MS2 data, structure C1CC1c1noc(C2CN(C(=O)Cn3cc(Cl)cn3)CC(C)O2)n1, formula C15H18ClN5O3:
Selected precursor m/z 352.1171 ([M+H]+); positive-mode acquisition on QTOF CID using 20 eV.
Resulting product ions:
# >30%
200.059 [C8H11ClN3O+] / 242.070 [C10H13ClN3O2+] / 352.118 [C15H19ClN5O3+]
# 5-30%
115.006 [C4H4ClN2+] / 182.049 [C8H9ClN3+] / 210.124 [C10H16N3O2+]
# <5%
100.076 [C5H10NO+] / 143.002 [C5H4ClN2O+] / 222.124 [C11H16N3O2+] / 250.119 [C12H16N3O3+] / 268.049 / 334.107 [C15H17ClN5O2+]
CCS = 174.0
